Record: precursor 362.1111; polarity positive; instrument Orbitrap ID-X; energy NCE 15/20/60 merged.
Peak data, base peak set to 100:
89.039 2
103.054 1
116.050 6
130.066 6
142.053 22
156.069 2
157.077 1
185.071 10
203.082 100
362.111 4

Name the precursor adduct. [M+H]+. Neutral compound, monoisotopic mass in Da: 361.1038. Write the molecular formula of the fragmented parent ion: C18H15F3N3O2+. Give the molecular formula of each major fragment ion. 185.071 C11H9N2O+; 142.053 C9H6N2+. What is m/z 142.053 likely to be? C9H6N2+. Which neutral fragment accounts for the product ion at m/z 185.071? C7H6F3NO. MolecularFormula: C18H14F3N3O2. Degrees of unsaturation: 12. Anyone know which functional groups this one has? amide; benzene ring; pyrazole; aryl fluoride. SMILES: Cc1cc(C(=O)Nc2ccc(OC(F)F)c(F)c2)nn1-c1ccccc1.
